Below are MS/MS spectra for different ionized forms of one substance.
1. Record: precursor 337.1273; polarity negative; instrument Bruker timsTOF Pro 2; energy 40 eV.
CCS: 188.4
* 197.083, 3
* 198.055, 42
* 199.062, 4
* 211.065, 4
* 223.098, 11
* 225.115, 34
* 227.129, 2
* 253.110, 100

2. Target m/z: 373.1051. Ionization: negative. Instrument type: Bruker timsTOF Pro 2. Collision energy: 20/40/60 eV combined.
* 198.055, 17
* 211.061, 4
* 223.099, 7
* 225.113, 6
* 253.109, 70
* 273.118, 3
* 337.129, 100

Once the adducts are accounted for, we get 338.1346 from 337.1273 as [M-H]-; 338.1357 from 373.1051 as [M+Cl]-.
- What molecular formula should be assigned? C16H17F3N4O
- Product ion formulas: from the [M-H]- precursor, 253.110 C14H13N4O-, 225.115 C13H13N4-, 223.098 C13H11N4-, 199.062 C10H7N4O-
- Candidate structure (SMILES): c1(NC(=O)CC(F)(F)F)cccc(-c2nnc3n2CCCCC3)c1
